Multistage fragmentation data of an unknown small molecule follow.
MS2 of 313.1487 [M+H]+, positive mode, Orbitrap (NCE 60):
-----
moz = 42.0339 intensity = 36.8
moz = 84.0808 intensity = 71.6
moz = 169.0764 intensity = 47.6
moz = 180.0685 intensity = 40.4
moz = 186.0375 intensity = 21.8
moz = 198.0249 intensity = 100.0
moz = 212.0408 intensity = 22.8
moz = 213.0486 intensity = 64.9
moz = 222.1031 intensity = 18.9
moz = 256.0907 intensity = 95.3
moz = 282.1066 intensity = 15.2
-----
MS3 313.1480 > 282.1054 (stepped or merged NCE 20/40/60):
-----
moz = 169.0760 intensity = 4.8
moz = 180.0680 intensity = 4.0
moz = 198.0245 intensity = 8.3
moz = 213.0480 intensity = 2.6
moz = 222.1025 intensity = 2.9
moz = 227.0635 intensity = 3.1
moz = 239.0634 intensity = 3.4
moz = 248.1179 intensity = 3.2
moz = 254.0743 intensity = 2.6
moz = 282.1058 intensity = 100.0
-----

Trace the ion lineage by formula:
C17H21N4S+ -(CH5N)-> C16H16N3S+
FORMULA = C17H20N4S
CLASS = Benzodiazepines
SMILES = s1c(C)cc2c1Nc1ccccc1N=C2N1CCN(C)CC1
NAME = olanzapine
